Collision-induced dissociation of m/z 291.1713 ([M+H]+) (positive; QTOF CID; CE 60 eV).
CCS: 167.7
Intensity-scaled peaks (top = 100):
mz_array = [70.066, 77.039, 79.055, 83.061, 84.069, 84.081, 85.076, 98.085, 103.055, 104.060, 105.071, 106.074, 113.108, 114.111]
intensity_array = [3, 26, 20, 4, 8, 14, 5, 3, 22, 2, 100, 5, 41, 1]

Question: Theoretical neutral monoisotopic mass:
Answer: 290.1630
Question: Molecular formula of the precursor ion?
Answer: C16H23N2O3+
Question: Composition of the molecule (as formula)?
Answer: C16H22N2O3
Question: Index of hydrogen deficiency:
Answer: 7
Question: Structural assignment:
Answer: Cc1ccc(CC(=O)N2CCN(C(C)C(=O)O)CC2)cc1
